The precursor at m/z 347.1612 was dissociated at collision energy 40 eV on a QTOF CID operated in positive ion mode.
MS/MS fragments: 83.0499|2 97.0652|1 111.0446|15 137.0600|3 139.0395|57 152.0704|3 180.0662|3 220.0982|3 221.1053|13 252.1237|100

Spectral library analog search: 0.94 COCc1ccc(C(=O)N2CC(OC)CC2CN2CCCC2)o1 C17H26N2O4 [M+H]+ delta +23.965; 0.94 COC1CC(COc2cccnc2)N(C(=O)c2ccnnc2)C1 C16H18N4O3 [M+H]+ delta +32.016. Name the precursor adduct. [M+H]+. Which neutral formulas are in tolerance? C15H23FN2O6 (-0.3 ppm), C9H24F2N8S2 (+1.7 ppm), C18H22N2O5 (+3.0 ppm); 63 CHNOPSFCl formulas within 10 ppm. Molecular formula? C18H22N2O5. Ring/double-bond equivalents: 9. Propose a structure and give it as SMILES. COCc1ccc(C(=O)N2CC(OC)CC2COc2cccnc2)o1.
